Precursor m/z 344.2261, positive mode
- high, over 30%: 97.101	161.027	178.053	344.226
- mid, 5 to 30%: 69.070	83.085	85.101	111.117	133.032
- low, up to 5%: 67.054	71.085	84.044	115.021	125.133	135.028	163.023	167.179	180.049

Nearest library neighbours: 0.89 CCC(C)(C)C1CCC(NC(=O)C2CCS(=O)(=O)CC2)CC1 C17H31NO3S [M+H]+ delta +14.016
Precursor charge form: [M+H]+
Which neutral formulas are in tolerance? C18H33NO3S (+2.1 ppm), C14H32F2N3O2P (-3.5 ppm), C15H29N5O4 (-9.1 ppm), C14H29N7OS (+9.9 ppm); 17 CHNOPSFCl formulas within 10 ppm
So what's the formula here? C18H33NO3S
What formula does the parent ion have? C18H34NO3S+
Exercise: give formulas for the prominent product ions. 178.053 C6H12NO3S+; 161.027 C6H9O3S+; 133.032 C5H9O2S+; 111.117 C8H15+; 97.101 C7H13+
rdbe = 3
Substructures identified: amide; sulfone
SMILES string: CC(C)(C)C(CC1CCCCC1)NC(=O)CC1CCS(=O)(=O)C1
MS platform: Bruker timsTOF Pro 2
Energy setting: 20/40/60 eV combined
Collision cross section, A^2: 186.8
